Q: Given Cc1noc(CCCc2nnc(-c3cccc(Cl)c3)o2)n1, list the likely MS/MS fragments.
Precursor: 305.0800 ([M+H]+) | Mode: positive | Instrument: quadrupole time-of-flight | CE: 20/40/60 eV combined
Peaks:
strong (>30%): 305.081 [C14H14ClN4O2+] 207.033 [C10H8ClN2O+] 111.056 [C5H7N2O+] 111.000 [C6H4Cl+]
medium (5-30%): 249.043 221.048 [C11H10ClN2O+] 195.033 [C9H8ClN2O+] 179.038 [C9H8ClN2+] 164.027 153.022 [C7H6ClN2+] 138.996 138.011 99.056 [C4H7N2O+]
weak (<5%): 152.027 117.058 75.024 [C6H3+]
Collision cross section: 172.3
